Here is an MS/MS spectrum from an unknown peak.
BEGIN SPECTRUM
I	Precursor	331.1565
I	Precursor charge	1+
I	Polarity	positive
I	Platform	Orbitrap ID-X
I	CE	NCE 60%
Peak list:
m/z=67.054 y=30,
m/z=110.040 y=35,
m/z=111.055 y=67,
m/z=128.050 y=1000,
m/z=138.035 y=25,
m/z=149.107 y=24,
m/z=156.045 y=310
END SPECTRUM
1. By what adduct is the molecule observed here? [M+H]+
2. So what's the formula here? C17H19FN4O2
3. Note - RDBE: 10
4. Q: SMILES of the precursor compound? Cc1ccc(OCC2CCN(C(=O)c3cc(C)c(F)cn3)C2)nn1
